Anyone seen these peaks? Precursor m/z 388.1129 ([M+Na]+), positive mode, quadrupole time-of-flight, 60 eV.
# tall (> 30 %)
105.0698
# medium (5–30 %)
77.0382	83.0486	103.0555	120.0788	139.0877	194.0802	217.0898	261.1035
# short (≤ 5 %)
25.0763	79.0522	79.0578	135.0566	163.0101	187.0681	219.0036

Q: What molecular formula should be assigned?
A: C17H23N3O2S2
Q: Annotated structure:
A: Cc1ccccc1CS(=O)(=O)Nc1nnc(CC2CCCCC2)s1
